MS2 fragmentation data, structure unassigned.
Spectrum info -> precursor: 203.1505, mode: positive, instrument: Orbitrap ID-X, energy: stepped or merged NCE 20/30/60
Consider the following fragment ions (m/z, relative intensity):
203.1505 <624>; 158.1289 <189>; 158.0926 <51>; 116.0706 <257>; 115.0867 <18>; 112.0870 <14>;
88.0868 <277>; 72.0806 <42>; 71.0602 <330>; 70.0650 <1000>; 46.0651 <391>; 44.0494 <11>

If [M+H]+ is correct, the neutral compound is 203.1505 - 1.0073 = 202.1432 Da.
C8H18N4O2 is the only composition matching at 5 ppm (delta +1.2 ppm, RDBE 2).
Top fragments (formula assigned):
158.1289 C7H16N3O+, loss of CH3NO
158.0926 C6H12N3O2+, loss of dimethylamine or ethylamine (C2H7N)
116.0706 C5H10NO2+, loss of C3H9N3
88.0868 C3H10N3+, loss of C5H9NO2
72.0806 C4H10N+, loss of C4H9N3O2
71.0602 C3H7N2+, loss of C5H12N2O2
70.0650 C4H8N+, loss of C4H11N3O2
46.0651 C2H8N+, loss of C6H11N3O2
Biosynthesis-based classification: Amino acids and Peptides / Small peptides
Top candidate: (2S)-2-amino-5-[(N,N-dimethylcarbamimidoyl)amino]pentanoic acid, C8H18N4O2, SMILES CN(C)C(N)=NCCCC(N)C(=O)O
